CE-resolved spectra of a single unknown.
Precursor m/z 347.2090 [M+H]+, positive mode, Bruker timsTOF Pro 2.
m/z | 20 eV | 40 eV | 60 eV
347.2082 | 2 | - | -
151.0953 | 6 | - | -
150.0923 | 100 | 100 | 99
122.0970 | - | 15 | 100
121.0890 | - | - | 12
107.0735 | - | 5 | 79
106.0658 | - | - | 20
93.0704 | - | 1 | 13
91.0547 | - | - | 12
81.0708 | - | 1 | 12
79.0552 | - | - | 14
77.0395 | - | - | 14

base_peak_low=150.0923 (C9H12NO+); base_peak_high=122.0970 (C8H12N+)
{"formula": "C18H26N4O3", "smiles": "COc1cc(C)c(CN2CCCC(O)(Cc3nc(C)no3)C2)c(C)n1", "name": "1-[(6-methoxy-2,4-dimethylpyridin-3-yl)methyl]-3-[(3-methyl-1,2,4-oxadiazol-5-yl)methyl]piperidin-3-ol"}
